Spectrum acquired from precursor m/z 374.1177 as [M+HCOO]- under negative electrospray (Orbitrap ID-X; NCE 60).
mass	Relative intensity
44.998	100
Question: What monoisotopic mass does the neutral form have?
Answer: 329.1198
Question: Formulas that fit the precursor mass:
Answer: C17H19N3O2S (-0.9 ppm), C12H20ClN7S (+1.7 ppm), C12H22F2NO5P (-2.6 ppm), C10H19N9S2 (-3.0 ppm); 26 CHNOPSFCl formulas within 5 ppm
Question: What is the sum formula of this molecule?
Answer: C17H19N3O2S
Question: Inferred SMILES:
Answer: Cn1cc(C(O)CNC(=O)NCc2cccs2)c2ccccc21
